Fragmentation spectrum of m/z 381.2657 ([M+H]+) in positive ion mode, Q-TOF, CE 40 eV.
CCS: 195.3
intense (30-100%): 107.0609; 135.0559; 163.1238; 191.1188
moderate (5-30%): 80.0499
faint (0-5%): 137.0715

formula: C23H32N4O
groups: amide, tertiary amine, benzene ring, pyrazole
smiles: C1CN(C(=O)c2cnn(CC(C)C)c2C2CC2)CCCN1Cc1ccccc1
name: 1-benzyl-4-[5-cyclopropyl-1-(2-methylpropyl)-1H-pyrazole-4-carbonyl]-1,4-diazepane
